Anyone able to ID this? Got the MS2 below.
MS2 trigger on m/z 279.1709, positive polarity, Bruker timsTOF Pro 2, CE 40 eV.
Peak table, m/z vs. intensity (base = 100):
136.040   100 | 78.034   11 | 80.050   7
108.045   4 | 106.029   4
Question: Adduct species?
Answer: [M+H]+
Question: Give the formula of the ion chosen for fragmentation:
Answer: C15H23N2O3+
Question: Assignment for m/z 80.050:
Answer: C5H6N+
Question: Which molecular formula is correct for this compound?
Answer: C15H22N2O3
Question: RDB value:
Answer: 6
Question: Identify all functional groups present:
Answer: amide; methoxy; pyridine
Question: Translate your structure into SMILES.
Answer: CCC(NC(=O)c1cccnc1OC)C1CCOCC1
